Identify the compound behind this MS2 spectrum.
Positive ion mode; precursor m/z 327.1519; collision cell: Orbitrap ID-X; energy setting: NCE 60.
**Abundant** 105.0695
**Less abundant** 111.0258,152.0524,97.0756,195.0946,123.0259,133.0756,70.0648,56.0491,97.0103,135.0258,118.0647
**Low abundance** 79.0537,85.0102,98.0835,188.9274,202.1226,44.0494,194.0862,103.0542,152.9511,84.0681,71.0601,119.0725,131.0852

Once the [M+H-H2O]+ adduct is accounted for, M = 327.1519 + 17.0033 = 344.1552 Da.
Neutral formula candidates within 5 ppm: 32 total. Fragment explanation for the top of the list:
C19H24N2O2S -1.9 ppm, 96%
C10H26FN6O2PS -2.2 ppm, 90%
C12H21FN8OS +2.6 ppm, 96%
Equal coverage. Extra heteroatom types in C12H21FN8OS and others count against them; C19H24N2O2S stands (-1.9 ppm, RDBE 9).
Consistent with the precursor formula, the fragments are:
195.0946 C10H15N2S+, loss of C9H8O
152.0524 C8H10NS+, loss of C11H13NO
111.0258 C6H7S+, loss of C13H16N2O
105.0695 C8H9+, loss of C11H14N2OS
97.0756 C5H9N2+, loss of C14H14OS
The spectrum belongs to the C19H24N2O2S compound Cc1cccc(CC(=O)N2CCN(CC(O)c3cccs3)CC2)c1.
